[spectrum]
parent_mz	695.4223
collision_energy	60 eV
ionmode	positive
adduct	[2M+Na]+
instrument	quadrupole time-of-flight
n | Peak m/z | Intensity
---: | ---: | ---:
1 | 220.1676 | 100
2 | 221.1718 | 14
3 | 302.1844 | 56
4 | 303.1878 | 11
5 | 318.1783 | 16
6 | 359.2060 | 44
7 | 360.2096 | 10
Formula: C17H28N4O3
Smiles: C1CC(O)C(C2CCCCN2C(=O)NCc2nonc2C)CC1C
